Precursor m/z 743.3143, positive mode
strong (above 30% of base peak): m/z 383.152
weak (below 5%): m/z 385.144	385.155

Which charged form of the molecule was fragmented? [2M+Na]+. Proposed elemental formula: C18H24N4O2S. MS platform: Bruker timsTOF Pro 2. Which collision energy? 20 eV. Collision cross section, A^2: 257.6.
